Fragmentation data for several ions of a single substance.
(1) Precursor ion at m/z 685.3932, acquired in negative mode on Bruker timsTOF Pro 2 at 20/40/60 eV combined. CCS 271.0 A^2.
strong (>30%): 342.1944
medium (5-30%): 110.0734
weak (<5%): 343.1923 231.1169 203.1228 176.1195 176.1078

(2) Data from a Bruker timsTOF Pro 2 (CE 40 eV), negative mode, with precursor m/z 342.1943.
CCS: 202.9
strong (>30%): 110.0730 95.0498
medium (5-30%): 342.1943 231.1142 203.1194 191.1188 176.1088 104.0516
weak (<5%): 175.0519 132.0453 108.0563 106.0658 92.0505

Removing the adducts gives 343.2002 from 685.3932 as [2M-H]-; 343.2016 from 342.1943 as [M-H]-.
1. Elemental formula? C18H25N5O2
2. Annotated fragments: from the [M-H]- precursor, 203.1194 C12H15N2O-; 191.1188 C11H15N2O-; 176.1088 C11H14NO-; 110.0730 C5H8N3-; 104.0516 C7H6N-
3. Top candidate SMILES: Cc1cc(NC(=O)CNc2ccc(C(=O)NC(C)(C)C)cc2)n(C)n1
